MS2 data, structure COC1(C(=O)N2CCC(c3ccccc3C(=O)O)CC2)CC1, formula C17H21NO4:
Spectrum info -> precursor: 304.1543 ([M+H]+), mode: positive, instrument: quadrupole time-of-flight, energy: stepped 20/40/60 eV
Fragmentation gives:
MZ	abundance	assignment
71.0497	16	C4H7O+
73.0654	5	C4H9O+
91.0547	5	C7H7+
99.0445	4	C5H7O2+
115.0545	11	C9H7+
117.0702	15	C9H9+
127.0544	5	C10H7+
128.0623	24	C10H8+
141.0702	6	C11H9+
143.0857	26	C11H11+
170.0967	4	C12H12N+
171.0832	5
186.0917	11	C12H12NO+
188.1075	17	C12H14NO+
202.1228	4	C13H16NO+
204.1023	21	C12H14NO2+
206.1179	8	C12H16NO2+
276.1600	19	C16H22NO3+
286.1443	8	C17H20NO3+
304.1548	100	C17H22NO4+
Collision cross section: 170.9
